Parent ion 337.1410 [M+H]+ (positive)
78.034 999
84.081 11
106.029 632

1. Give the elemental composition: C17H16N6O2
2. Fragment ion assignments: 106.029 C6H4NO+; 78.034 C5H4N+
3. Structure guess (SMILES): N1(C(=O)c2cccnc2)CCCCC1c1nc(-c2ncccn2)no1
4. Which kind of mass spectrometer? Bruker timsTOF Pro 2
5. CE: 60 eV
6. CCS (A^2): 177.4
